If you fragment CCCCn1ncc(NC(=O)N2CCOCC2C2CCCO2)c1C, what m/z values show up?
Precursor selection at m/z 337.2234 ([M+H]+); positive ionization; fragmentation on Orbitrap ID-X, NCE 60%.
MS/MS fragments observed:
{"peaks": [[57.070, 259], [71.049, 45], [81.044, 82], [86.060, 40], [97.065, 63], [114.091, 73], [124.050, 999], [180.113, 310]]}
